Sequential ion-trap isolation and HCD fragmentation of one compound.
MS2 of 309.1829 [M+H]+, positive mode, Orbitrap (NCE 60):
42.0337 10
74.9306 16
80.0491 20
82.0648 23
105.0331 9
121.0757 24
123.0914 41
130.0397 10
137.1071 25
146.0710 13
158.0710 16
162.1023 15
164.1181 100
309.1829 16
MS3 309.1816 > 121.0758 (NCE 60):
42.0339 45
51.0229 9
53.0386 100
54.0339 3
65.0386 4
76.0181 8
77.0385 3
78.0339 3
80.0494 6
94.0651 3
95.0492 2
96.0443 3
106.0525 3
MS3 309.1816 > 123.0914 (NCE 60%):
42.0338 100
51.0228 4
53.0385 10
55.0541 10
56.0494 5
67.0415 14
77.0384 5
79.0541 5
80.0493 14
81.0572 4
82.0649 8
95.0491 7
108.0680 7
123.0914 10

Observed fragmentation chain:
C17H21N6+ -(C10H12N4)-> C7H9N2+
C17H21N6+ -(C10H10N4)-> C7H11N2+
Formula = C17H20N6
Smiles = Cc1nc(C)c(C)c(N2CCN(c3cnccc3C#N)CC2)n1
